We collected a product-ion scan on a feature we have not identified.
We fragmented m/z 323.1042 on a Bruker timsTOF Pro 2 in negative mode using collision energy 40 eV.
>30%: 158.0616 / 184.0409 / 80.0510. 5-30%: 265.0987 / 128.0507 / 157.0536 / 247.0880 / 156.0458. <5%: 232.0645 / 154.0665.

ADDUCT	[M-H]-
FORMULA	C18H16N2O4
SMILES	Cc1c[nH]cc1C(=O)Nc1ccc(OCC(=O)O)c2ccccc12
